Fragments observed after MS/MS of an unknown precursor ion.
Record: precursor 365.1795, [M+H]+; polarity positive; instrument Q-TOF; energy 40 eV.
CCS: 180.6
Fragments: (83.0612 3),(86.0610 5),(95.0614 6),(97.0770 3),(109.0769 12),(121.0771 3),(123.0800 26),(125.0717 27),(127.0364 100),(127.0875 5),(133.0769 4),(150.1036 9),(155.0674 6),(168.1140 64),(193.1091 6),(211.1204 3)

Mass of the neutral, [M+H]+ basis: 365.1795 - 1.0073 = 364.1722 Da
Formula: C18H22F2N4O2, +3.1 ppm, RDBE 9 (one of 65 candidates at 10 ppm).
Which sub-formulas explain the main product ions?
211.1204 C9H15N4O2+, loss of C9H8F2
155.0674 C9H9F2+, loss of C9H14N4O2
127.0875 C6H11N2O+, loss of C12H12F2N2O
127.0364 C7H5F2+, loss of C11H18N4O2
97.0770 C5H9N2+, loss of C13H14F2N2O2
86.0610 C4H8NO+, loss of C14H15F2N3O
83.0612 C4H7N2+, loss of C14H16F2N2O2
Bond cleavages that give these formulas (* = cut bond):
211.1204 *NC(=O)N1CCOC(c2cnn(C)c2)C1
155.0674 *C(CC)c1ccc(F)cc1F
127.0364 *C(*)c1ccc(F)cc1F
97.0770 *C(*)c1cnn(C)c1
The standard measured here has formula C18H22F2N4O2 and structure c1c(C2CN(C(=O)NC(CC)c3ccc(F)cc3F)CCO2)cnn1C.
